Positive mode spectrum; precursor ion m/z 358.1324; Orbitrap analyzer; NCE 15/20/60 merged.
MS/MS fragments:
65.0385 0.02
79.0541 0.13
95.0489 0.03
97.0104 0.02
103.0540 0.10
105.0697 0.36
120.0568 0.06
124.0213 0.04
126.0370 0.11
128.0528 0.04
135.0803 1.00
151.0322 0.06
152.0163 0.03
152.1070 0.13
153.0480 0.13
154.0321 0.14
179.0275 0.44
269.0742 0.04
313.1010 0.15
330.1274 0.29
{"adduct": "[M+H]+", "formula": "C17H19N5O2S", "smiles": "COc1ccc(CCNC(=O)c2c(-n3cnnn3)sc(C)c2C)cc1"}
